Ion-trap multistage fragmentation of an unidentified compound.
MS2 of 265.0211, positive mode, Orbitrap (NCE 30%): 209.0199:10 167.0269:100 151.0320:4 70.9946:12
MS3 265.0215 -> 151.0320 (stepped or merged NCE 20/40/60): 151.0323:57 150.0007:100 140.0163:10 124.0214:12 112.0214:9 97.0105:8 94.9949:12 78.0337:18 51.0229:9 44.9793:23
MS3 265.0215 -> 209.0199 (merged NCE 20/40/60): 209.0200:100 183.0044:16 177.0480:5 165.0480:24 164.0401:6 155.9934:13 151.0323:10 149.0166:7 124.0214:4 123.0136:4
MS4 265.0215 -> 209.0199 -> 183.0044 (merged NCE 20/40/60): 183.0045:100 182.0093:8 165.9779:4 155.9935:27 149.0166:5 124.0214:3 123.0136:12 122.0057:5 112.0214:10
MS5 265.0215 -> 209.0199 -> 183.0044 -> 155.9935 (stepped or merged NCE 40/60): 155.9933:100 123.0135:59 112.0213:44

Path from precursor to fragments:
C10H9N4OS2+ -(C3H2N2OS)-> C7H7N2S+
C10H9N4OS2+ -(CN2O)-> C9H9N2S2+ -(C2H2)-> C7H7N2S2+ -(CHN)-> C6H6NS2+
Q: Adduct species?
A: [M+H]+
Q: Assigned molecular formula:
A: C10H8N4OS2
Q: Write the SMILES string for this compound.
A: Cc1csc2c(=O)n(Cc3csnn3)cnc12
